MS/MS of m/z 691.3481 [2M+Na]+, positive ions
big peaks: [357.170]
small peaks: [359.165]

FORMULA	C20H22N4O
PRECURSOR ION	C40H44N8NaO2+
FRAGMENTS	357.170 C20H22N4NaO+
RDBE	12
INSTRUMENT	Bruker timsTOF Pro 2
COLLISION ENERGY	20 eV
CCS	273.4
